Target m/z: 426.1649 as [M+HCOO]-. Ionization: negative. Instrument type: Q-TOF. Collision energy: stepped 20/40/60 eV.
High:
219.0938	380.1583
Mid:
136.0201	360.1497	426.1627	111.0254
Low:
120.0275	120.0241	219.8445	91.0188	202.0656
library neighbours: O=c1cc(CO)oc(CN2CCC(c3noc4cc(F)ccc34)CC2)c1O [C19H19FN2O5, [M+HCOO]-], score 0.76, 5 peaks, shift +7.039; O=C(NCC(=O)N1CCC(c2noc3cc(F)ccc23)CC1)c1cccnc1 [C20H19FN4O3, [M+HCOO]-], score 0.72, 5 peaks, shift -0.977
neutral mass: 381.1664
candidate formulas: C19H22F3N3O2 (+0.7 ppm), C10H25F2N5O8 (-1.1 ppm), C16H29ClFN3O2S (+3.7 ppm), C19H25F2N3OS (-5.1 ppm), C13H27ClF3N3O4 (+6.5 ppm); 79 CHNOPSFCl formulas within 10 ppm
formula: C19H22F3N3O2
precursor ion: C20H23F3N3O4-
rdbe: 9
smiles: O=C(NCC1CCCC1(F)F)N1CCC(c2noc3cc(F)ccc23)CC1
name: N-[(2,2-difluorocyclopentyl)methyl]-4-(6-fluoro-1,2-benzoxazol-3-yl)piperidine-1-carboxamide
